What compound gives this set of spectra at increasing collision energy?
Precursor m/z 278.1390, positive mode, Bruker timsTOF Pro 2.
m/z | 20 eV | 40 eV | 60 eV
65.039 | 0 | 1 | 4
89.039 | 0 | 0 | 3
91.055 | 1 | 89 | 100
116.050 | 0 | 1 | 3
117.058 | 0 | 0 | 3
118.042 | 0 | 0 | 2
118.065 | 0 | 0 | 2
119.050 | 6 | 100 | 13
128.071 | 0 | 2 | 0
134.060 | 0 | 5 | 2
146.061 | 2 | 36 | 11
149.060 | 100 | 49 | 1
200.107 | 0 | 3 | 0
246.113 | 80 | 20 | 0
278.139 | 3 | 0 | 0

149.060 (C9H9O2+) dominates at low energy and 91.055 (C7H7+) at high energy.
{"adduct": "[M+H]+", "fragments": "246.113 C14H16NO3+, 149.060 C9H9O2+, 146.061 C9H8NO+, 119.050 C8H7O+, 91.055 C7H7+", "formula": "C15H19NO4", "smiles": "c1cccc(COC)c1C(=O)N1CCCC(C(=O)O)C1"}
